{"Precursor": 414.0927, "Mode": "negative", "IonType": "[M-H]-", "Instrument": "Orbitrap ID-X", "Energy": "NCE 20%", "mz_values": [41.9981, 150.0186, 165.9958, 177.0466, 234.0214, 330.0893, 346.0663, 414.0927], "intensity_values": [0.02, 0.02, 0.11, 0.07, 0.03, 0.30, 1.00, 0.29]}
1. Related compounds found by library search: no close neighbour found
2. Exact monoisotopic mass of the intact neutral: 415.1009
3. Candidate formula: C22H22ClNO3S
4. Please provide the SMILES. O=C(NCC(O)(c1ccsc1)c1ccco1)C1(c2ccc(Cl)cc2)CCCC1
